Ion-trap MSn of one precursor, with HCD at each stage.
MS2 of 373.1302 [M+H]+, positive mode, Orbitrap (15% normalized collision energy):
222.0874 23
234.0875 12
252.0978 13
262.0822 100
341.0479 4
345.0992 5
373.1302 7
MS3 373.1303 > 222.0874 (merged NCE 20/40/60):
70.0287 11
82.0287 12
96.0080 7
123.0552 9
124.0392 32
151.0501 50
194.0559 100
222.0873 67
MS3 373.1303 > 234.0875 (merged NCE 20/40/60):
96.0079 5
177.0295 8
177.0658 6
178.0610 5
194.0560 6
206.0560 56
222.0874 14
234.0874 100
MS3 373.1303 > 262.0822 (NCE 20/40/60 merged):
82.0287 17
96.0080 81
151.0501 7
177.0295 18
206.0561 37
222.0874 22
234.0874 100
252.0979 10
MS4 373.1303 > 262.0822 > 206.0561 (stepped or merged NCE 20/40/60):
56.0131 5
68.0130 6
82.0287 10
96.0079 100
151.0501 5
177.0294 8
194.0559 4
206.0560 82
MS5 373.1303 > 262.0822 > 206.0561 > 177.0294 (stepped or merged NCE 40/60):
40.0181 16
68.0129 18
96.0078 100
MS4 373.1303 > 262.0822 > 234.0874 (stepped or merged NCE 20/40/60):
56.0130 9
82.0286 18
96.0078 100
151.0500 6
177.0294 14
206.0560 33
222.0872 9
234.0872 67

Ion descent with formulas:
C18H18FN4O4+ -(C8H6FNO)-> C10H12N3O3+
C18H18FN4O4+ -(C7H6FNO)-> C11H12N3O3+
C18H18FN4O4+ -(C6H6FN)-> C12H12N3O4+ -(C3H4O)-> C9H8N3O3+ -(CH3N)-> C8H5N2O3+
C18H18FN4O4+ -(C6H6FN)-> C12H12N3O4+ -(CO)-> C11H12N3O3+
{"formula": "C18H17FN4O4", "smiles": "O=c1n(CC(=O)Nc2ccccc2F)c(=O)c2c(OCC)ccnc2n1C"}
